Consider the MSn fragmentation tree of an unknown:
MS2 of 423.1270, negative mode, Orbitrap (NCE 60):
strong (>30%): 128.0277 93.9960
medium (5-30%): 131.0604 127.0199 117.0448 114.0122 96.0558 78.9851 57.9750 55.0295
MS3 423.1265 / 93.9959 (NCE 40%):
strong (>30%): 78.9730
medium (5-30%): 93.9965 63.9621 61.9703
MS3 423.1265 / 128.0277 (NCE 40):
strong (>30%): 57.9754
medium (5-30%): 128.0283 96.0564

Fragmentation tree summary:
C17H23N6O3S2-, minus C16H19N5OS gives CH4NO2S-
Which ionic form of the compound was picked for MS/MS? [M-H]-
Neutral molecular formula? C17H24N6O3S2
Annotation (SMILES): Cc1nnc(SCC(=O)Nc2ccccc2N2CCN(S(C)(=O)=O)CC2)n1C
